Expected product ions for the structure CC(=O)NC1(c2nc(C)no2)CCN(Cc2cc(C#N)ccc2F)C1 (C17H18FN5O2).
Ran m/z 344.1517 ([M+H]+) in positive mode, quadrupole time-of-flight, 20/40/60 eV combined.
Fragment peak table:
	pk 83.025 5
	pk 107.030 8
	pk 134.041 59
	pk 201.083 6
	pk 218.110 37
	pk 260.120 22
	pk 285.116 7
	pk 302.142 17
	pk 344.153 100
CCS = 183.5
